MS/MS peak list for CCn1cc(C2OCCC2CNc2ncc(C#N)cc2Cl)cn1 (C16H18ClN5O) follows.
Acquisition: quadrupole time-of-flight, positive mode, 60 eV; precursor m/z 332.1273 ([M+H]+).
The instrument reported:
81.045 = 46%
94.066 = 62%
103.030 = 63%
107.061 = 25%
109.076 = 43%
119.061 = 27%
121.076 = 58%
130.041 = 26%
136.991 = 81%
166.017 = 100%
Ion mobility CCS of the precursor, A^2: 179.3
